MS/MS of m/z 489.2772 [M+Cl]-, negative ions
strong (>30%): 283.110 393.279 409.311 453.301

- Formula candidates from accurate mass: C17H43ClN10S (-0.8 ppm), C29H42O4 (-1.1 ppm), C20H41F3N6S (+2.7 ppm), C24H45F3O2S (-3.2 ppm); 29 CHNOPSFCl formulas within 5 ppm
- What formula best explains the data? C29H42O4
- Identify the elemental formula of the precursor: C29H42ClO4-
- Which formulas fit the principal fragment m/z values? 453.301 C29H41O4-, 409.311 C28H41O2-, 393.279 C27H37O2-
- Chemotaxonomic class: Lipids and lipid-like molecules / Steroids and steroid derivatives
- Biosynthetic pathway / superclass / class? Terpenoids > Steroids > Ergostane steroids
- Functional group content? carboxylic acid, ketone, steroid-type tetracycle
- Elucidated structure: C=C(CCC(C)C1CCC2C3=C(C(=O)CC21C)C1(C)CCC(=O)C(C)C1CC3)C(C)C(=O)O
- Library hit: Antcin A
- Instrument: Orbitrap ID-X
- CE: NCE 20/30/60 merged
